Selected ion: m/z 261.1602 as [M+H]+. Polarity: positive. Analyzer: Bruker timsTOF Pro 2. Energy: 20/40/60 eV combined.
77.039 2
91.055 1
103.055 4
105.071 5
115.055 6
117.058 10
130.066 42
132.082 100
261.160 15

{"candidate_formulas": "C15H20N2O2 (+1.7 ppm), C10H21ClN6 (+5.0 ppm), C14H25ClO2 (-5.3 ppm), C8H17FN8O (+7.6 ppm); 8 CHNOPSFCl formulas within 10 ppm", "formula": "C15H20N2O2", "smiles": "O=C(NC1CCOCC1)C1Cc2ccccc2CN1"}
